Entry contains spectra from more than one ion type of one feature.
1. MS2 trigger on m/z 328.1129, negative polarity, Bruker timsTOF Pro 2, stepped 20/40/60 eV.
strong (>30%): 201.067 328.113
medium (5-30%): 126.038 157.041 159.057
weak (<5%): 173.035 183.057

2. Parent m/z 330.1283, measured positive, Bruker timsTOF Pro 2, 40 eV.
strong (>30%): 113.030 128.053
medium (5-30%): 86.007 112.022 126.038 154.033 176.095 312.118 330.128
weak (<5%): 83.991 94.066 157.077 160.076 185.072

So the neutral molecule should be 329.1202 from 328.1129 as [M-H]-; 329.1210 from 330.1283 as [M+H]+.
FORMULA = C17H19N3O2S
FRAGMENTS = from the [M+H]+ precursor, 154.033 C7H8NOS+, 128.053 C6H10NS+, 126.038 C6H8NS+, 113.030 C5H7NS+, 112.022 C5H6NS+
SMILES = CC(C)c1ncc(C(=O)Nc2ccc3c(c2)CCCC(=O)N3)s1
